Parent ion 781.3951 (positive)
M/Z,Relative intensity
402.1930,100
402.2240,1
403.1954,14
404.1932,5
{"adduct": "[2M+Na]+", "formula": "C20H30ClN3O2", "instrument": "Bruker timsTOF Pro 2", "collision_energy": "40 eV", "ccs": "287.3"}
